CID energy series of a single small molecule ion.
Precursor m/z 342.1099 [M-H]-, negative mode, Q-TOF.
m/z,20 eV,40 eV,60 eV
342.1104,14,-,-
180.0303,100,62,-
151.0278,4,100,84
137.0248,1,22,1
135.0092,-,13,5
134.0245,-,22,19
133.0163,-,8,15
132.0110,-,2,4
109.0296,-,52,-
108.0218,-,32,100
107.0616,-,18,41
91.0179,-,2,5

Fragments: 180.0303 C8H6NO4-; 151.0278 C7H5NO3-; 137.0248 C7H5O3-; 135.0092 C7H3O3-; 134.0245 C7H4NO2-; 109.0296 C6H5O2-; 107.0616 C6H7N2-
Formula: C17H17N3O5
Smiles: Cc1cccc(NC(=O)CCNC(=O)c2cc3c(cc2O)OCO3)n1
